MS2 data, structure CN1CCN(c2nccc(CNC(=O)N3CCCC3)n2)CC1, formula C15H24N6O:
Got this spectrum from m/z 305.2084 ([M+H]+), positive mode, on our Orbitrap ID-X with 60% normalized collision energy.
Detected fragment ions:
177.077  100% C8H9N4O+, 149.082  11% C7H9N4+, 135.079  7% C7H9N3+, 134.071  18% C7H8N3+, 133.063  9% C7H7N3+, 98.060  10% C5H8NO+
58.065  15% C3H8N+, 55.054  17% C4H7+
